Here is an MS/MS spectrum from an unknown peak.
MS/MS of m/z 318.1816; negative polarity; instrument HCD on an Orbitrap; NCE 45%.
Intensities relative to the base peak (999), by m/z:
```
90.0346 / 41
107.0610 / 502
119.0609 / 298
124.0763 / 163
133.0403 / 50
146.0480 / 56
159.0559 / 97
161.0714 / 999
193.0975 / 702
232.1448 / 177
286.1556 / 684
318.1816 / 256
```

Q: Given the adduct [M-H]-, what is the neutral mass? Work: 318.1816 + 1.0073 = 319.1889 Da.
We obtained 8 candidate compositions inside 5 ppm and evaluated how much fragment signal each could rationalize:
C17H25N3O3 -2.2 ppm, 100%
C10H22FN9O2 +2.6 ppm, 51%
C10H25N9OS -4.4 ppm, 63%
Peak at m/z 232.1448: consistent with C13H18N3O- from C17H25N3O3, impossible for C10H25N9OS.
Best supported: C17H25N3O3, mass error -2.2 ppm, RDBE 7.
Product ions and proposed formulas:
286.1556 C16H20N3O2-, loss of methanol (CH4O)
193.0975 C10H13N2O2-, loss of C7H11NO
161.0714 C9H9N2O-, loss of C8H15NO2
119.0609 C7H7N2-, loss of C10H17NO3
107.0610 C6H7N2-, loss of C11H17NO3
Substructure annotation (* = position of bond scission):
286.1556 *C(C)C(=O)Nc1cccc(NC(=O)CCC2CCNC2)c1
193.0975 *Nc1cccc(NC(=O)C(C)OC)c1
107.0610 *Nc1cccc(N*)c1
Best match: COC(C)C(=O)Nc1cccc(NC(=O)CCC2CCNC2)c1 [C17H25N3O3]
